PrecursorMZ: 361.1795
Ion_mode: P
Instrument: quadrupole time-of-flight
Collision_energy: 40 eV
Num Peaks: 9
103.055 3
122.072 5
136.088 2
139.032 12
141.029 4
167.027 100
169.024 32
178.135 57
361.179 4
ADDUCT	[M+H]+
NEUTRAL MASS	360.1717
FORMULA	C19H25ClN4O
GROUPS	amide, benzene ring, aryl chloride
SMILES	Cc1cc(C(=O)NCCCc2nnc3n2CCCCC3)c(C)cc1Cl
